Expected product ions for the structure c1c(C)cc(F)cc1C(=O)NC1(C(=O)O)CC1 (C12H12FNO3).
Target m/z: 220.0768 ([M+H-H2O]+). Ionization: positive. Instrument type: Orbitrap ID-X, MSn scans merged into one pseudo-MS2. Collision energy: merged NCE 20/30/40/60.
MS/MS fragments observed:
83.029 52
109.045 68
127.055 21
137.040 78
149.076 30
192.082 100
220.077 12
